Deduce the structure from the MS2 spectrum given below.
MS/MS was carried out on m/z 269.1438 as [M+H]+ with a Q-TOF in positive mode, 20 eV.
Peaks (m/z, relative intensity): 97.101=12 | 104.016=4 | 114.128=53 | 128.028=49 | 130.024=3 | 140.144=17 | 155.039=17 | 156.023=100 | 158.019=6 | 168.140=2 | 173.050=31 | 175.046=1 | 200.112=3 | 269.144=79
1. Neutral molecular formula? C12H20N4OS
2. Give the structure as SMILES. CC(Sc1nnc[nH]1)C(=O)NC1CCCCCC1
